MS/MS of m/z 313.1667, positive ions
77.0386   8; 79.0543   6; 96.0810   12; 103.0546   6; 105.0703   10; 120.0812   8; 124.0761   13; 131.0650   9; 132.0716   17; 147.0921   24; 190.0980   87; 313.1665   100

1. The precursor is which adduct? [M+H]+
2. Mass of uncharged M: 312.1586
3. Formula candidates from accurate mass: C8H22FN8O2P (+2.2 ppm), C17H20N4O2 (+2.6 ppm), C16H25ClN2O2 (-3.3 ppm), C13H26ClFN2O3 (-7.0 ppm), C15H30Cl2O2 (-9.2 ppm); 31 CHNOPSFCl formulas within 10 ppm
4. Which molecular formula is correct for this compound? C17H20N4O2
5. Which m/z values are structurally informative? 77.0386 = phenyl
6. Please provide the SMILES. Cc1ccc(C)c(-n2cnc(=O)n2C2CCN(C3CC3)C2=O)c1
7. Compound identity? 2-(1-cyclopropyl-2-oxopyrrolidin-3-yl)-1-(2,5-dimethylphenyl)-2,3-dihydro-1H-1,2,4-triazol-3-one
8. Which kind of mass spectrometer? Bruker timsTOF Pro 2
9. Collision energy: 20/40/60 eV combined
10. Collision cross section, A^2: 179.3
